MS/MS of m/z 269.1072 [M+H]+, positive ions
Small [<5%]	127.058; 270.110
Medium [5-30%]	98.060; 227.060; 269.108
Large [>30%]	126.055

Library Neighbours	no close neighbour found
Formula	C11H16N4O2S
Rdbe	6
Smiles	CC(C)n1cnnc1SCCN1C(=O)CCC1=O
Instrument	Bruker timsTOF Pro 2
Collision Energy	20/40/60 eV combined
Ccs	157.8
